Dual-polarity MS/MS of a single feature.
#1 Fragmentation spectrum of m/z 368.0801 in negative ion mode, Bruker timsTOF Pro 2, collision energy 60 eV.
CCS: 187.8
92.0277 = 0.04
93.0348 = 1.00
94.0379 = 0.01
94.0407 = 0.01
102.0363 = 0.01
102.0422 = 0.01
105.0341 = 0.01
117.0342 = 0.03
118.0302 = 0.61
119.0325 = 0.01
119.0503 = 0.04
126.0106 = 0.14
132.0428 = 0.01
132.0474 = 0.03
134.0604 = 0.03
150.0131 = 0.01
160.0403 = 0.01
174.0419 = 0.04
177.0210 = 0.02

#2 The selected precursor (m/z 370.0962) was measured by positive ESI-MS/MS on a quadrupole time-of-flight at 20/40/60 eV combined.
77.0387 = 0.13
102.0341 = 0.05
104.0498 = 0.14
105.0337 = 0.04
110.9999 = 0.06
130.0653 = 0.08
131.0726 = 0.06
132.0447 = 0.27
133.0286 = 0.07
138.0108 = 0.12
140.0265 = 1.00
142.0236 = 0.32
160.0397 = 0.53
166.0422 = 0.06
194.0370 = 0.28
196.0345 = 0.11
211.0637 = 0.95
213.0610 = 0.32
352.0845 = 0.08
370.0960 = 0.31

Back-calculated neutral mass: 369.0874 from 368.0801 as [M-H]-, 369.0889 from 370.0962 as [M+H]+.
Question: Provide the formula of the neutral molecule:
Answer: C19H16ClN3O3
Question: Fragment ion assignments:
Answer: from the [M+H]+ precursor, 211.0637 C10H12ClN2O+, 194.0370 C10H9ClNO+, 160.0397 C9H6NO2+, 140.0265 C7H7ClN+, 132.0447 C8H6NO+
Question: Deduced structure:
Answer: O=C(Cc1noc2ccccc12)NC1CCN(c2ccc(Cl)cc2)C1=O
